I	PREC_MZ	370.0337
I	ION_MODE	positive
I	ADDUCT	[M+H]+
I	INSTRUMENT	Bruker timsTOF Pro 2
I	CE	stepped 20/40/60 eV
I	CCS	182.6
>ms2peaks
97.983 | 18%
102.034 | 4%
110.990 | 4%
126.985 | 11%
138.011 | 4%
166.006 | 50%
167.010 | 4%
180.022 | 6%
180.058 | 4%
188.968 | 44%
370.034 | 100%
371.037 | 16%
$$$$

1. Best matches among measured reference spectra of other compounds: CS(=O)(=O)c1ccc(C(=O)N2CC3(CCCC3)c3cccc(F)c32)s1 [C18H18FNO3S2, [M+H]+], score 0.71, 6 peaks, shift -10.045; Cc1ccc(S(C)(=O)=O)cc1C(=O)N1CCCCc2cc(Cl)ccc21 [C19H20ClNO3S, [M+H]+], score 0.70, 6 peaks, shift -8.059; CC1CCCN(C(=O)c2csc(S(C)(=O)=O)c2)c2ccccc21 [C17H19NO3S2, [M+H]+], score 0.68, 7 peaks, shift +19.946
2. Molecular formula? C16H16ClNO3S2
3. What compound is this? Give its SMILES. CS(=O)(=O)c1ccc(C(=O)N2CCCCc3cc(Cl)ccc32)s1
